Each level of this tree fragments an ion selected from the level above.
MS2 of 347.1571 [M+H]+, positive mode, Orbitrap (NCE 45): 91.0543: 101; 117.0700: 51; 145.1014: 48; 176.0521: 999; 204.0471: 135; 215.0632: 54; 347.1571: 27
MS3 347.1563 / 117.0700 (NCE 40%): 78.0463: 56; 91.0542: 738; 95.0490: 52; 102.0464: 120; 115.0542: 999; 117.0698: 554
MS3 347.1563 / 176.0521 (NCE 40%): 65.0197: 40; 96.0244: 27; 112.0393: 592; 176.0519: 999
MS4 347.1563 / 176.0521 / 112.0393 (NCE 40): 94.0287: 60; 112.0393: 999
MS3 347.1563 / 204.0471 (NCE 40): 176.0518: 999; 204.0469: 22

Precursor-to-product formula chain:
C19H21F2N2O2+, minus C10H12F2N2O2 gives C9H9+
C19H21F2N2O2+, minus C8H14FN gives C11H7FNO2+
FORMULA	C19H20F2N2O2
SMILES	O=C(c1cc(OCC(F)F)ccn1)N1CCC(Cc2ccccc2)C1
